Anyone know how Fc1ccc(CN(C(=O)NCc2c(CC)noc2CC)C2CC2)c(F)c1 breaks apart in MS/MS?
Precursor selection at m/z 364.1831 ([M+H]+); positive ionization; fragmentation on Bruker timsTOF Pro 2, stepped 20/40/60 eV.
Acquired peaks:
strong (>30%): 127.036 [C7H5F2+] 364.184 [C19H24F2N3O2+]
medium (5-30%): 126.092 [C7H12NO+] 181.098 [C9H13N2O2+] 184.094 [C10H12F2N+] 239.100 [C12H13F2N2O+]
weak (<5%): 138.092 156.063 [C8H8F2N+]
Ion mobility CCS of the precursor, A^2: 184.0
